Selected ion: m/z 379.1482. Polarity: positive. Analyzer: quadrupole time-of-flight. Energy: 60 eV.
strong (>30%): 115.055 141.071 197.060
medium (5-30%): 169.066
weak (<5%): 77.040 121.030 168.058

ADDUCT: [M+H]+
FORMULA: C22H22N2O2S
SMILES: c1cc(C(=O)N2CCC(c3ncc(C)s3)CC2)ccc1Oc1ccccc1
